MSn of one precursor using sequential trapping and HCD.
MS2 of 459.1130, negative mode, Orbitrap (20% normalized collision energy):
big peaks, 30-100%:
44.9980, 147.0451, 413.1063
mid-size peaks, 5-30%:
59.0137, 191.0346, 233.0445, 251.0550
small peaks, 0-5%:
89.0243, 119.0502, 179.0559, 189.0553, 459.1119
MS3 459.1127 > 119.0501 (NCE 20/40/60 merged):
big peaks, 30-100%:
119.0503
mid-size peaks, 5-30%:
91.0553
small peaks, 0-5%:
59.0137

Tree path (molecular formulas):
C19H23O13- -(C11H16O12)-> C8H7O-
ADDUCT	[M+HCOO]-
FORMULA	C18H22O11
NP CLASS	Terpenoids / Monoterpenoids
SMILES	CC(=O)OCC1=CC2OC(=O)C3=COC(OC4OC(CO)C(O)C(O)C4O)C1C32
NAME	Asperuloside
REPORTED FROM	Morinda citrifolia, Paederia scandens, Paederia foetida, Galium mollugo and others
